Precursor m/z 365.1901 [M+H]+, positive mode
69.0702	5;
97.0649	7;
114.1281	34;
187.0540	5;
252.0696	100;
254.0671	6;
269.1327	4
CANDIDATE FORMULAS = C19H26ClFN4 (-0.5 ppm), C19H28N2O3S (+2.1 ppm), C11H25ClN10O2 (-6.1 ppm); 58 CHNOPSFCl formulas within 10 ppm
FORMULA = C19H28N2O3S
FRAGMENTS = 269.1327 C13H21N2O2S+; 252.0696 C12H14NO3S+; 114.1281 C7H16N+; 97.0649 C6H9O+; 69.0702 C5H9+
GROUPS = amide; sulfonamide; benzene ring
SMILES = CN(C1CCCCC1)S(=O)(=O)c1ccccc1NC(=O)C1CCCC1
INSTRUMENT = Bruker timsTOF Pro 2
COLLISION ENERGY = 20 eV
CCS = 181.1
